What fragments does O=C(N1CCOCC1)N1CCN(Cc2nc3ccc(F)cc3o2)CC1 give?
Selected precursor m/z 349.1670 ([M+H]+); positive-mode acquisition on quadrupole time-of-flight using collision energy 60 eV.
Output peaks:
70.030 (18, C3H4NO+), 83.062 (5, C4H7N2+), 84.069 (2, C4H8N2+), 95.030 (10), 97.077 (6, C5H9N2+), 100.077 (3, C5H10NO+), 102.035 (4), 110.017 (3), 112.064 (2, C5H8N2O+), 114.056 (54, C5H8NO2+), 122.041 (31, C7H5FN+), 125.072 (13), 127.087 (3, C6H11N2O+), 150.036 (100, C8H5FNO+), 157.098 (5, C7H13N2O2+), 212.140 (4, C10H18N3O2+)
CCS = 182.8
